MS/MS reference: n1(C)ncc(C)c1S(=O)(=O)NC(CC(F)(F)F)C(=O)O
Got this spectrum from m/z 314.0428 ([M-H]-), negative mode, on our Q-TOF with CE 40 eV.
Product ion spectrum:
m/z:68.050; height:6 / m/z:77.964; height:3; ion:NO2S- / m/z:95.061; height:100; ion:C5H7N2- / m/z:159.023; height:39; ion:C5H7N2O2S- / m/z:174.034; height:18; ion:C5H8N3O2S-
CCS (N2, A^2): 164.8
